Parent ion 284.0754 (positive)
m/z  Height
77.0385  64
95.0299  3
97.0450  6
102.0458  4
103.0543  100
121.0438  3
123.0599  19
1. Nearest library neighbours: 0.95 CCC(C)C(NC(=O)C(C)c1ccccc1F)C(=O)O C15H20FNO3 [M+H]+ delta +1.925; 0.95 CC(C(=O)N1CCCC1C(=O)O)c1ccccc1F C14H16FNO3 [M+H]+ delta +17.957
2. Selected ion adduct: [M+H]+
3. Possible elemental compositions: C13H14FNO3S (+1.0 ppm), C11H16F3NS2 (+1.8 ppm), C14H7F2N5 (+4.1 ppm); 33 CHNOPSFCl formulas within 10 ppm
4. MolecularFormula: C13H14FNO3S
5. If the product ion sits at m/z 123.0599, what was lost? C5H7NO3S
6. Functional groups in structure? sulfone, benzene ring, aryl fluoride
7. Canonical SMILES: Cc1cc(CS(=O)(=O)C(C)c2ccc(F)cc2)on1
8. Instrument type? Bruker timsTOF Pro 2
9. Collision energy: 60 eV
10. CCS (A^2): 162.9
